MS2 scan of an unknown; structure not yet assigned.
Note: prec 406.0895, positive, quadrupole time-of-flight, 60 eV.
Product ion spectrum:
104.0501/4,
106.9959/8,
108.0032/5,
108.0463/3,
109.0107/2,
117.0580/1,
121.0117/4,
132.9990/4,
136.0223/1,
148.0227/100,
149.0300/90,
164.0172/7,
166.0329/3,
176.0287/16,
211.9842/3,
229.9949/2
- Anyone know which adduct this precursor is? [M+H]+
- Formula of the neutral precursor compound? C18H19N3O4S2
- Compound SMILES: S(=O)(=O)(c1ccc2nc(C)sc2c1)N(C)CC(=O)Nc1ccc(OC)cc1
